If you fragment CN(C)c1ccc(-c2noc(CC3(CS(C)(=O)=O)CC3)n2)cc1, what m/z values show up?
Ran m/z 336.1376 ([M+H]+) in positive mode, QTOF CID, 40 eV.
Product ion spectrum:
S, >30%	147.0860, 216.1136
M, 5-30%	132.0688, 133.0757, 146.0733, 148.0636, 162.1036, 201.0903, 212.1308, 214.1341, 225.1207, 242.1291, 256.1452, 257.1524, 321.1148, 336.1387
